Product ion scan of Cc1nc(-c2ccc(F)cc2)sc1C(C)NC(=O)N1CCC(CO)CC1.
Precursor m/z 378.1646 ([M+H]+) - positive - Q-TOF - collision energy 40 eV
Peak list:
strong (>30%): 263.066 [C13H12FN2OS+]
medium (5-30%): 194.044 [C10H9FNS+] 220.060 [C12H11FNS+]
weak (<5%): 220.047 [C11H9FN2S+]
